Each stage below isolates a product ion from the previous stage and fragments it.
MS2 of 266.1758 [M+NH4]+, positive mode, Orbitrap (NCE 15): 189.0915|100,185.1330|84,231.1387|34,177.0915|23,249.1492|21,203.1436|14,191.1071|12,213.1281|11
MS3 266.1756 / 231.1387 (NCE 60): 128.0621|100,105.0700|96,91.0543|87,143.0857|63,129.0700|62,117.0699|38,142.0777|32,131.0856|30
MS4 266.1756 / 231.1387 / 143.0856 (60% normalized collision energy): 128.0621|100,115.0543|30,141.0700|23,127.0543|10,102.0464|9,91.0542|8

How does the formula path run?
C15H24NO3+, minus H5NO gives C15H19O2+, minus C4H8O2 gives C11H11+
Question: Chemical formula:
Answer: C15H20O3
Question: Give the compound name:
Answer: Arteannuin B
Question: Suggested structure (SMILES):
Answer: C=C1C(=O)OC23C1CCC(C)C2CCC1(C)OC13
